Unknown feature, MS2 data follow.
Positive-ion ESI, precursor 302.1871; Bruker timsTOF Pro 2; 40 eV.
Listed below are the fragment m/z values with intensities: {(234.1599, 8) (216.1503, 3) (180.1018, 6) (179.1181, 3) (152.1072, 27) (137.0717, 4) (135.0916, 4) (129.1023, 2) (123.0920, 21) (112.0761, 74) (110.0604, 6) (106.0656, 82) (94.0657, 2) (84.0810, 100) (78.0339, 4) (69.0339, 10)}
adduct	[M+H]+
formula	C17H23N3O2
smiles	c1cccc(C(C)NC(=O)C2CCCN(C(=O)C3CC3)C2)n1
